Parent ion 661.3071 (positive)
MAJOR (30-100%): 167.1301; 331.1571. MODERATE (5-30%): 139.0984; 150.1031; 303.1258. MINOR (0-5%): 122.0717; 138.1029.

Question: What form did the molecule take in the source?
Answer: [2M+H]+
Question: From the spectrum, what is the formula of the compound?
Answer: C17H19FN4O2
Question: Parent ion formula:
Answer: C34H39F2N8O4+
Question: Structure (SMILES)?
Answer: Cn1c(CNC(=O)C2Cc3cccc(F)c3O2)nnc1C1CCC1
Question: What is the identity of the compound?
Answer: N-[(5-cyclobutyl-4-methyl-4H-1,2,4-triazol-3-yl)methyl]-7-fluoro-2,3-dihydro-1-benzofuran-2-carboxamide
Question: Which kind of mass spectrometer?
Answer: Bruker timsTOF Pro 2
Question: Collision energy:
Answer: 60 eV
Question: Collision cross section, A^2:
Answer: 244.8
